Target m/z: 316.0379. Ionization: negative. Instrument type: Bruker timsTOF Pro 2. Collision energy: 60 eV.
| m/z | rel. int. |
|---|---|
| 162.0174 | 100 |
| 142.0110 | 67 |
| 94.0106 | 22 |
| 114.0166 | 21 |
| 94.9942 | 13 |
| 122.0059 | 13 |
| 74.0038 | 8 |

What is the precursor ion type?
[M-H]-
Elemental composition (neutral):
C12H10F3N3O2S
Translate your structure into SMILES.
CC(=O)Nc1nc(Cn2cccc(C(F)(F)F)c2=O)cs1
